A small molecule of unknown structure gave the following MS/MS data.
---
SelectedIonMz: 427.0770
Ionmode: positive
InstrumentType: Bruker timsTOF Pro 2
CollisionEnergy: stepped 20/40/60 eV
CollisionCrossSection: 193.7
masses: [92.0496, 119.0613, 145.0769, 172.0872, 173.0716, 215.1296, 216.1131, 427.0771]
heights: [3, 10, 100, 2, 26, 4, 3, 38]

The [M+H]+ assignment implies a neutral mass of 427.0770 - 1.0073 = 426.0697 Da.
Allowing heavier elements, C20H19BrN4O2 fits at +1.4 ppm (RDBE 13).
With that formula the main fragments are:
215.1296 C12H15N4+, loss of C8H5BrO2
173.0716 C10H9N2O+, loss of C10H11BrN2O
145.0769 C9H9N2+, loss of C11H11BrN2O2
119.0613 C7H7N2+, loss of C13H13BrN2O2
It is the C20H19BrN4O2 compound drawn as Cc1cccn2cc(CC(=O)N3CCNC(=O)C3c3ccc(Br)cc3)nc12.
